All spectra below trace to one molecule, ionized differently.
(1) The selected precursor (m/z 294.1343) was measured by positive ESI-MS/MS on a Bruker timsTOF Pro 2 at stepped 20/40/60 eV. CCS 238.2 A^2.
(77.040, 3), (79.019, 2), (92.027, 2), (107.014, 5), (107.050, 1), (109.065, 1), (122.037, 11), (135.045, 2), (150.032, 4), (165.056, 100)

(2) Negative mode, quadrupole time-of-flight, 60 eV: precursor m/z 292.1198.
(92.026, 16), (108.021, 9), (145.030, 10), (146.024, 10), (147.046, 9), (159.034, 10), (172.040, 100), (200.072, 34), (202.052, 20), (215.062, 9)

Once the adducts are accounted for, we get 293.1270 from 294.1343 as [M+H]+, 293.1271 from 292.1198 as [M-H]-.
Elemental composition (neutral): C15H19NO5. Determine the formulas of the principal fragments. from the [M-H]- precursor, 202.052 C11H8NO3-, 200.072 C12H10NO2-, 172.040 C10H6NO2-, 145.030 C9H5O2-, 92.026 C6H4O-. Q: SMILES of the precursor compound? COc1ccc(C(=O)N2CCCCC2C(=O)O)c(OC)c1. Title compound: 1-(2,4-dimethoxybenzoyl)piperidine-2-carboxylic acid.
